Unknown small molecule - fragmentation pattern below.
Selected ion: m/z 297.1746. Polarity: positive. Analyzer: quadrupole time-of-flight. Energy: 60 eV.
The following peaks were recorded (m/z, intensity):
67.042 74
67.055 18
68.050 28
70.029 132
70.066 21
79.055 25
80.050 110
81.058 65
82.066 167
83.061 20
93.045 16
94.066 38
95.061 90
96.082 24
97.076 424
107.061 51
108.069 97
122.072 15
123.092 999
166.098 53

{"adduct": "[M+H]+", "formula": "C14H24N4OS", "smiles": "CSC1CCC(NC(=O)NC(C)c2cn(C)nc2C)C1"}
